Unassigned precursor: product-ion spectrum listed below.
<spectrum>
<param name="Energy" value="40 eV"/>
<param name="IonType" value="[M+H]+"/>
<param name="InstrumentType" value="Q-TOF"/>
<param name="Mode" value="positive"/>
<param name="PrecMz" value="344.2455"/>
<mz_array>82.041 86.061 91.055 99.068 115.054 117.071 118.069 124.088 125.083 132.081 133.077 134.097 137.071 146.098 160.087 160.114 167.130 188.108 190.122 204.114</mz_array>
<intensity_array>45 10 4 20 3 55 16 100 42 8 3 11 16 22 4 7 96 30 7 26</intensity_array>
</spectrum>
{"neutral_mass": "343.2372", "formula": "C19H29N5O", "rdbe": "8", "smiles": "CC(C)n1ncnc1CN(C)CC1OCCN(C)C1c1ccccc1"}
